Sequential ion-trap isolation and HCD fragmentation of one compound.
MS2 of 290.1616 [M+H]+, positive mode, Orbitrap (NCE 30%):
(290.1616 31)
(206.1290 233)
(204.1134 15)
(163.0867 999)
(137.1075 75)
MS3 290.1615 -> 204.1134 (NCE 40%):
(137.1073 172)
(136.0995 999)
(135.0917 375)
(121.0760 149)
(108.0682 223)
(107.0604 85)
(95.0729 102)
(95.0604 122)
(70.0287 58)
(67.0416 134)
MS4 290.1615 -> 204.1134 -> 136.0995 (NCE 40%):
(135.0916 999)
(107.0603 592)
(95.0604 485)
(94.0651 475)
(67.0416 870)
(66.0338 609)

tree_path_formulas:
C14H20N5O2+ -(C3H6N2O)-> C11H14N3O+ -(C3H2NO)-> C8H12N2+
FORMULA	C14H19N5O2
SMILES	Cc1noc(C(C)NC(=O)c2c3c(nn2C)CCCC3)n1
